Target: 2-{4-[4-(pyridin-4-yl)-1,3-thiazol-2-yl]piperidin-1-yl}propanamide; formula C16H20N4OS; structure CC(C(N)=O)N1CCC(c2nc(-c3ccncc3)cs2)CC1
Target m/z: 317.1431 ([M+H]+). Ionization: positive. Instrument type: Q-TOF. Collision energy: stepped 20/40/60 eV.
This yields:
104.050 5
110.097 11
136.022 11
163.033 2
175.033 3
176.041 5
189.049 44
200.041 7
201.048 4
203.064 27
213.049 4
214.056 3
215.065 35
229.080 17
244.092 3
246.107 3
272.122 100
317.144 93
Ion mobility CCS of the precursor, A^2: 175.0
